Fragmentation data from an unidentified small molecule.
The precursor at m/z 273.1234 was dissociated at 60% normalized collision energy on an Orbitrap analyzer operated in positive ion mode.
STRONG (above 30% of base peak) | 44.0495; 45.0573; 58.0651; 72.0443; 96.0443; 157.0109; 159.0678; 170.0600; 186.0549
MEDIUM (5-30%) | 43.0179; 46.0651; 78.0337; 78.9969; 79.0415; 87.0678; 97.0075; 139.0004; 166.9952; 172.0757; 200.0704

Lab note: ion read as [M+H]+, so M = 273.1234 - 1.0073 = 272.1161 Da.
There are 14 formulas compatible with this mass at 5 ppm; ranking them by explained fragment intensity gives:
C15H16N2O3 +0.1 ppm, 88%
C9H17N6O2P +3.9 ppm, 88%
C10H17ClN6O +3.3 ppm, 68%
C7H18ClFN6O2 -0.9 ppm, 60%
C8H16N8OS -2.4 ppm, 58%
Tie-break: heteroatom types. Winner C15H16N2O3 (+0.1 ppm, RDBE 9); runner-up C9H17N6O2P needs more element kinds.
Explained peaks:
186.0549 C11H8NO2+, loss of C4H9NO
170.0600 C11H8NO+, loss of C4H9NO2
159.0678 C10H9NO+, loss of C5H8NO2
96.0443 C5H6NO+, loss of C10H11NO2
58.0651 C3H8N+, loss of C12H9NO3
45.0573 C2H7N+, loss of C13H10NO3
44.0495 C2H6N+, loss of C13H11NO3
Give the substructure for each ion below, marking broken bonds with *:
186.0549 *Oc1ccc(Oc2ccccn2)cc1
170.0600 *c1ccc(Oc2ccccn2)cc1
96.0443 *Oc1ccccn1
What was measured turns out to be CN(C)C(=O)COc1ccc(Oc2ccccn2)cc1, i.e. C15H16N2O3.
